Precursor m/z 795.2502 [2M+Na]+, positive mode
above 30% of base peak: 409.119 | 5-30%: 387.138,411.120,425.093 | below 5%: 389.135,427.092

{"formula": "C20H22N2O4S", "fragments": "409.119 C20H22N2NaO4S+", "instrument": "Bruker timsTOF Pro 2", "collision_energy": "20 eV", "ccs": "262.5"}
